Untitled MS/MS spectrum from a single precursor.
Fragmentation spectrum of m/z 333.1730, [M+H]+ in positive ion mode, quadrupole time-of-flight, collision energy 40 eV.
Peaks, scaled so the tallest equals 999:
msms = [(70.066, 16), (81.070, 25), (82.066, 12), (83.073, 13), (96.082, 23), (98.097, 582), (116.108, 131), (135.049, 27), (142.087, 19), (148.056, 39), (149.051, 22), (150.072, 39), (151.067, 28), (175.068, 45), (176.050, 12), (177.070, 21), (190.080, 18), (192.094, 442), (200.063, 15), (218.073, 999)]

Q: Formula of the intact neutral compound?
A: C17H21FN4O2
Q: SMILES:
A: CC(O)C1CCCN1C(=O)Nc1cc(-c2ccc(F)cc2)n(C)n1
